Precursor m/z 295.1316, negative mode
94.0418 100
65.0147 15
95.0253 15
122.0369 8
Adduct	[M-H]-
Formula	C15H16N6O
Smiles	Cc1ccccc1-n1nccc1NC(=O)CCc1nnc[nH]1
Name	N-[1-(2-methylphenyl)-1H-pyrazol-5-yl]-3-(4H-1,2,4-triazol-3-yl)propanamide
Instrument	Bruker timsTOF Pro 2
Collision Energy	60 eV
Ccs	168.6
